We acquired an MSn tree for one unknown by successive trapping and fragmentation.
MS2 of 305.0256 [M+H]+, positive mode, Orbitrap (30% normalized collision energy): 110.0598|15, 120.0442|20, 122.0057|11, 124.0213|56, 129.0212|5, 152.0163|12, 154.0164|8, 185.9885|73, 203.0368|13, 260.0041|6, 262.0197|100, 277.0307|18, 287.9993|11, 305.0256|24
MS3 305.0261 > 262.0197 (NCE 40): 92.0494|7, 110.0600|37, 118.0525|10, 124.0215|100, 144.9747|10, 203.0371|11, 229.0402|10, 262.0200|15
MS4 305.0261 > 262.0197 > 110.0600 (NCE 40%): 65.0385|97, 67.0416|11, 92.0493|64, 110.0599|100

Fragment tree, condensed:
C13H10ClN4OS+ -(CHNO)-> C12H9ClN3S+
Q: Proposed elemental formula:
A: C13H9ClN4OS
Q: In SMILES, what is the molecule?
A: c1ccnc(CSc2nc(=O)n3cc(Cl)ccc3n2)c1
Q: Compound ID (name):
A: 7-chloro-2-[(2-pyridinylmethyl)sulfanyl]-4H-pyrido[1,2-a][1,3,5]triazin-4-one
